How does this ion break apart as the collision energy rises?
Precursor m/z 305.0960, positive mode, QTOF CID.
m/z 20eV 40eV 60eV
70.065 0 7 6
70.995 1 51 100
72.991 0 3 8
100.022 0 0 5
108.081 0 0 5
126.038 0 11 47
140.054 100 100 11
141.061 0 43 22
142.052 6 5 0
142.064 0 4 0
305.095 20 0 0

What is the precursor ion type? [M+H]+
List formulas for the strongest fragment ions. 141.061 C7H11NS+; 140.054 C7H10NS+; 126.038 C6H8NS+
Provide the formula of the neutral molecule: C15H16N2O3S
Structure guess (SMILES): CC(C)c1nc(COc2cccc3c2NC(=O)CO3)cs1
